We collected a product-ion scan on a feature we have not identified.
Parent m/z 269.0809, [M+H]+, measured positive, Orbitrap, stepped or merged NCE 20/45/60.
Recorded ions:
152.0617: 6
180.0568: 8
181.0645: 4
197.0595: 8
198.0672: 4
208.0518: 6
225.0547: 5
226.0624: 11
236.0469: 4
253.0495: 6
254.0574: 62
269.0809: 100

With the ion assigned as [M+H]+, the free molecule has mass 269.0809 - 1.0073 = 268.0736.
How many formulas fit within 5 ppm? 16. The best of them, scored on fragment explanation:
C7H14FN4O4P -0.2 ppm, 95%
C16H12O4 +0.2 ppm, 100%
C8H14ClFN4O3 -0.8 ppm, 83%
C14H14F2OS +1.0 ppm, 77%
C8H16N2O6S +2.7 ppm, 93%
The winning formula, C16H12O4, shows a +0.2 ppm deviation and RDBE 11.
MS2 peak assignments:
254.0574 C15H10O4+, loss of a methyl radical (CH3)
253.0495 C15H9O4+, loss of CH4
226.0624 C14H10O3+, loss of C2H3O
197.0595 C13H9O2+, loss of C3H4O2
180.0568 C13H8O+, loss of C3H5O3
Biosynthetic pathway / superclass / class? Polyketides; Polycyclic aromatic polyketides; Anthraquinones and anthrones
What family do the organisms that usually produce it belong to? Rubiaceae
Answer: Rubiadin 1-methyl ether; C16H12O4; c12ccccc1C(=O)c1c(cc(O)c(C)c1OC)C2=O
